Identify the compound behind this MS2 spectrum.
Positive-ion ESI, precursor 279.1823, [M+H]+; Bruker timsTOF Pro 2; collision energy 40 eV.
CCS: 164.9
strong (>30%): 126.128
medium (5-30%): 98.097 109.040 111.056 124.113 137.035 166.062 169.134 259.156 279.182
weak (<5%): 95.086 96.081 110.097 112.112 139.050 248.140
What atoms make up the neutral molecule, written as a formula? C14H22N4O2. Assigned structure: COc1cc(C(=O)NCC2(C)CCN(C)CC2)ncn1.
